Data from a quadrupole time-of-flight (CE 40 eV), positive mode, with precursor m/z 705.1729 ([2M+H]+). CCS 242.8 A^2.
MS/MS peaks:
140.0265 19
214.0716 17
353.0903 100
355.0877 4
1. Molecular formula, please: C16H17ClN2O5
2. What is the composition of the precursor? C32H35Cl2N4O10+
3. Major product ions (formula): 353.0903 C16H18ClN2O5+; 214.0716 C9H12NO5+; 140.0265 C7H7ClN+
4. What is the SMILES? O=C(O)C1CN(C(=O)C2CC(=O)N(c3ccccc3Cl)C2)CCO1
5. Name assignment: 4-[1-(2-chlorophenyl)-5-oxopyrrolidine-3-carbonyl]morpholine-2-carboxylic acid
